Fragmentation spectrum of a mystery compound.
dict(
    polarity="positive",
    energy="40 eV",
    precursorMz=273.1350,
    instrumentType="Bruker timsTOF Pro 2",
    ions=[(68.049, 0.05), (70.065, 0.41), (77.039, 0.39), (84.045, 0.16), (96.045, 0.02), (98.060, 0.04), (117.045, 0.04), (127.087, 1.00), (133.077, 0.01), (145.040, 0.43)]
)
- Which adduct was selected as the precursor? [M+H]+
- Proposed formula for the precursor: C14H17N4O2+
- What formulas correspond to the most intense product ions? 145.040 C8H5N2O+, 127.087 C6H11N2O+, 70.065 C4H8N+
- Name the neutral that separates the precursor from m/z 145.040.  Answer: C6H12N2O
- What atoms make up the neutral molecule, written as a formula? C14H16N4O2
- Structure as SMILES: C1CC(N(C)c2nc(-c3ccccc3)no2)C(=O)N1C
- Known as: 1-methyl-3-[methyl(3-phenyl-1,2,4-oxadiazol-5-yl)amino]pyrrolidin-2-one
